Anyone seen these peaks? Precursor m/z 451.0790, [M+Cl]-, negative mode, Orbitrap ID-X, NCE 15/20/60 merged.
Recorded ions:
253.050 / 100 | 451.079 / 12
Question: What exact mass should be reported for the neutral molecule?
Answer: 416.1107
Question: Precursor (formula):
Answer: C21H20ClO9-
Question: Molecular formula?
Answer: C21H20O9
Question: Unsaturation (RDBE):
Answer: 12
Question: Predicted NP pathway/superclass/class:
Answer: Shikimates and Phenylpropanoids; Isoflavonoids; Isoflavones
Question: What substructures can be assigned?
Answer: phenol; alcohol; glycoside; benzene ring
Question: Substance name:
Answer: Daidzin
Question: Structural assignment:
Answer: O=c1c(-c2ccc(O)cc2)coc2cc(OC3OC(CO)C(O)C(O)C3O)ccc12
